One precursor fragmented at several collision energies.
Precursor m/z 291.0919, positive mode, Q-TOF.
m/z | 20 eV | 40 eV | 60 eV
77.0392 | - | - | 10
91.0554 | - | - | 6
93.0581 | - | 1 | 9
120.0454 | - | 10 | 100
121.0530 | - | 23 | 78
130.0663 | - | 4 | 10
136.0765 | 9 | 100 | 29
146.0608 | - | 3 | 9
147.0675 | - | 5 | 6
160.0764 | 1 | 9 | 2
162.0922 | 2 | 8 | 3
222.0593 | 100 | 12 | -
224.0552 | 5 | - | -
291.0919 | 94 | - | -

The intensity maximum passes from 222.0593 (C11H12NO2S+) at low energy to 120.0454 (C7H6NO+) at high energy.
- Ion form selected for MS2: [M+H]+
- Major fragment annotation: 222.0593 C11H12NO2S+, 136.0765 C8H10NO+, 120.0454 C7H6NO+, 77.0392 C6H5+
- Neutral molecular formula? C13H14N4O2S
- Resolved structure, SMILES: COc1ccccc1N1CCC(Sc2nnc[nH]2)C1=O
